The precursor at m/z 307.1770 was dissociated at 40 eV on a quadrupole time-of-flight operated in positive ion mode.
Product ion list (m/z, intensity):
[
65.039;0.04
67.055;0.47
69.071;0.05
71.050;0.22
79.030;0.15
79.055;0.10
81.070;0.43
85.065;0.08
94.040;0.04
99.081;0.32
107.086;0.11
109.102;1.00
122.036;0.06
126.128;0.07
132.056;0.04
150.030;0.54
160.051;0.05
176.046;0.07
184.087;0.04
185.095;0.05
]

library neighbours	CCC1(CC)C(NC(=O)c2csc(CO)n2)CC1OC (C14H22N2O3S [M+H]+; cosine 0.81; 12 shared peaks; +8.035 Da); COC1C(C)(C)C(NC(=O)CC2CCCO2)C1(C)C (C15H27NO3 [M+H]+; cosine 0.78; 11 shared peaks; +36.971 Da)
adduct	[M+H]+
candidate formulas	C15H22N4O3 (+1.7 ppm), C12H23FN4O4 (-2.0 ppm), C13H24F2N4S (+2.4 ppm), C15H30O2S2 (+3.3 ppm), C15H22F4N2 (-7.1 ppm); 15 CHNOPSFCl formulas within 10 ppm
formula	C15H22N4O3
groups	amide, methoxy
smiles	C1(CC)(CC)C(NC(=O)c2nccnc2C(N)=O)CC1OC
name	N2-(2,2-diethyl-3-methoxycyclobutyl)pyrazine-2,3-dicarboxamide
